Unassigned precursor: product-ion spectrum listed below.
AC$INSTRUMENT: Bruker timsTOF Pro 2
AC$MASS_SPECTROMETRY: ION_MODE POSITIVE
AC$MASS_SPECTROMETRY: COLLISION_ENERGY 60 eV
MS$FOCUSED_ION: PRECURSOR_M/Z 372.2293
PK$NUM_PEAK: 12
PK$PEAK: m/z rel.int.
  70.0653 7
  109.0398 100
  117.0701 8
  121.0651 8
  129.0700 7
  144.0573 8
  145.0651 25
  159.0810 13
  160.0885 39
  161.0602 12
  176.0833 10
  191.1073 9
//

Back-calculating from [M+H]+, 372.2293 - 1.0073 yields a neutral mass of 371.2220 Da.
Accurate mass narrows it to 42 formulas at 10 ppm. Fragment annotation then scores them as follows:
C14H29N9OS +1.2 ppm, 100%
C21H29N3O3 +3.0 ppm, 100%
C15H30N7O2P +5.8 ppm, 100%
Tied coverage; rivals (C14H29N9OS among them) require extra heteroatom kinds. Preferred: C21H29N3O3, +3.0 ppm, RDBE 9.
Going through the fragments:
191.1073 C12H15O2+, loss of C9H15N3O
176.0833 C9H10N3O+, loss of C12H20O2
161.0602 C10H9O2+, loss of C11H21N3O
160.0885 C9H10N3+, loss of C12H20O3
159.0810 C11H11O+, loss of C10H19N3O2
145.0651 C10H9O+, loss of C11H21N3O2
109.0398 C5H5N2O+, loss of C16H25NO2
The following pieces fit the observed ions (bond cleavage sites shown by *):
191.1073 *CCCC(*)c1ccc(OC)c(OC)c1
176.0833 *C1CCCN1C(=O)c1cc(C)n(*)n1
161.0602 *CC(*)c1ccc(OC)c(OC)c1
109.0398 *C(=O)c1cc(C)n(*)n1
The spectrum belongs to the C21H29N3O3 compound COc1ccc(C2CCCN2C(=O)c2cc(C)n(C(C)(C)C)n2)cc1OC.
